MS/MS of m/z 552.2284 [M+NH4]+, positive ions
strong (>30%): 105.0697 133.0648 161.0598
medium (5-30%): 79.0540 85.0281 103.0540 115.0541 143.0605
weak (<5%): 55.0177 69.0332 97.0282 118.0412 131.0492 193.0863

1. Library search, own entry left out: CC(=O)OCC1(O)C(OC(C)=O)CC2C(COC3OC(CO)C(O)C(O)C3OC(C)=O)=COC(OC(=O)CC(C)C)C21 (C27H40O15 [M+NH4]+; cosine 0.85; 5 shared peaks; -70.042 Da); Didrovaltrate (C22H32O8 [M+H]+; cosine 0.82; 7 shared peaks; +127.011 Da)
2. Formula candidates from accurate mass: C23H34O14 (-0.5 ppm), C26H32FN2O7P (+2.7 ppm), C20H33Cl2FN10S (-4.8 ppm), C28H33ClF2N2O2S (+4.9 ppm); 246 CHNOPSFCl formulas within 5 ppm
3. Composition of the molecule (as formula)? C23H34O14
4. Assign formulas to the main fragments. 161.0598 C10H9O2+, 133.0648 C9H9O+, 115.0541 C9H7+, 103.0540 C8H7+, 85.0281 C4H5O2+
5. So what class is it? Organooxygen compounds / Carbohydrates and carbohydrate conjugates
6. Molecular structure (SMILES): COc1cc(C=CCOC2OC(CO)C(O)C(O)C2O)cc(OC)c1OC1OC(CO)C(O)C(O)C1O
7. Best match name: Isosyringinoside
8. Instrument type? Orbitrap ID-X
9. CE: NCE 60%
